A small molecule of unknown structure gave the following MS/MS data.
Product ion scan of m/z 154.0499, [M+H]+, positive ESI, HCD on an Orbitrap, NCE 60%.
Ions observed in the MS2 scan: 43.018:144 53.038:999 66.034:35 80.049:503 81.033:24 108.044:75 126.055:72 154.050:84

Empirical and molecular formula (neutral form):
C7H7NO3
Molecular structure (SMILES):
O=C(O)c1ccc(C)[nH]c1=O
Which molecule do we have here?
2-Hydroxy-6-methylnicotinic acid
